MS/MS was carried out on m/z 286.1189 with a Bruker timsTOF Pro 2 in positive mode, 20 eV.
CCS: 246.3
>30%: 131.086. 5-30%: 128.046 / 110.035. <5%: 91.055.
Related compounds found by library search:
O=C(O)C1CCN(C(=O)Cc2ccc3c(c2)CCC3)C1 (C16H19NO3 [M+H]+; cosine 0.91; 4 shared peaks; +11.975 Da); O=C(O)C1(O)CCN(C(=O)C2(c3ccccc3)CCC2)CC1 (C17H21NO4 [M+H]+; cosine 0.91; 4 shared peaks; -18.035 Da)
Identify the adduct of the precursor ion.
[M+H]+
Which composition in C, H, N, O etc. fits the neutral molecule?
C15H15N3O3
Substructures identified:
carboxylic acid, amide, benzene ring, pyrazole
Record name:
4-(1,2,3,4-tetrahydronaphthalene-1-amido)-1H-pyrazole-3-carboxylic acid
Structure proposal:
C1CCc2ccccc2C1C(=O)Nc1c[nH]nc1C(=O)O
